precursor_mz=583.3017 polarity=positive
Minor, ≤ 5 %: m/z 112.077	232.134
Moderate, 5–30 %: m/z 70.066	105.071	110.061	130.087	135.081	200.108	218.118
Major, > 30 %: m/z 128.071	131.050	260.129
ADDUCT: [2M+H]+
NEUTRAL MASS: 291.1471
FORMULA: C16H21NO4
SMILES: COCc1cccc(CC(=O)N2CCCC2CC(=O)O)c1
INSTRUMENT: Bruker timsTOF Pro 2
COLLISION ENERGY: 60 eV
CCS: 222.0
